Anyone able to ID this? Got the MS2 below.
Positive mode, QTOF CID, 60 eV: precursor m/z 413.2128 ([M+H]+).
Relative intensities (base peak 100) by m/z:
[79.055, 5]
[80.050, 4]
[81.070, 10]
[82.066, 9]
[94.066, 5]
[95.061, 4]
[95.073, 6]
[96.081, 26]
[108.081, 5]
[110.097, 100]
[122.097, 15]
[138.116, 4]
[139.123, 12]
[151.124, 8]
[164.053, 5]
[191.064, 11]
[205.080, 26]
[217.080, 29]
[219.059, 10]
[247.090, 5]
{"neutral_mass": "412.2045", "precursor_ion": "C21H29N6OS+", "fragments": "217.080 C12H13N2S+, 205.080 C11H13N2S+, 191.064 C10H11N2S+, 139.123 C8H15N2+, 122.097 C8H12N+, 110.097 C7H12N+, 96.081 C6H10N+, 81.070 C6H9+", "formula": "C21H28N6OS", "rdbe": "11", "groups": "amide; tertiary amine; nitrile; piperidine; thiophene", "smiles": "N#Cc1c(NC(=O)CCN2CCCCC2Cn2ccnn2)sc2c1CCCCC2"}
